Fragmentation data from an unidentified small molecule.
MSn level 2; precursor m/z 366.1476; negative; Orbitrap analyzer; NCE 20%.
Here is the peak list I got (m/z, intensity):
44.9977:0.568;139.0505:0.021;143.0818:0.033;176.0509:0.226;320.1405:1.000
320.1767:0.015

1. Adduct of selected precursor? [M+HCOO]-
2. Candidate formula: C16H20FN3O3
3. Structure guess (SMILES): O=C(NC1CC(=O)N(c2cccc(F)c2)C1)N1CCC(O)CC1
